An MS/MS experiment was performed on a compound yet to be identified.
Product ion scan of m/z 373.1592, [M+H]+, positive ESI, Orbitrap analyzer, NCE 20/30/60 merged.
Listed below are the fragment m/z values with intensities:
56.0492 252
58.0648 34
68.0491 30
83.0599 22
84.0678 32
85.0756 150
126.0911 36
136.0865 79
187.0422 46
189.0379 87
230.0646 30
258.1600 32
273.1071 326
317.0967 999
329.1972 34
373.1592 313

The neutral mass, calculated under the [M+H]+ assumption, is 373.1592 - 1.0073 = 372.1519 Da.
Candidate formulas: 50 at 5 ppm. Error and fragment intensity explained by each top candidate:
C15H19F3N6O2 -0.6 ppm, 98%
C18H18F2N6O +2.4 ppm, 98%
C11H26FN6O3PS +2.8 ppm, 98%
The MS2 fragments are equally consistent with C15H19F3N6O2 and with C18H18F2N6O; C15H19F3N6O2 is the formula (-0.6 ppm, RDBE 8).
Peak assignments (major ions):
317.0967 C11H12F3N6O2+, loss of butene (C4H8)
273.1071 C10H12F3N6+, loss of C5H8O2 (Boc group as isobutene + CO2)
189.0379 C6H4F3N4+, loss of C9H16N2O2
85.0756 C4H9N2+, loss of C11H11F3N4O2
56.0492 C3H6N+, loss of C12H14F3N5O2
Fragment-to-structure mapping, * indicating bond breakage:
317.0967 *OC(=O)N1CCN(c2ccc3nnc(C(F)(F)F)n3n2)CC1
273.1071 *N1CCN(c2ccc3nnc(C(F)(F)F)n3n2)CC1
189.0379 *c1ccc2nnc(C(F)(F)F)n2n1
85.0756 *N1CCN(*)CC1
Match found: C15H19F3N6O2 / CC(C)(C)OC(=O)N1CCN(c2ccc3nnc(C(F)(F)F)n3n2)CC1
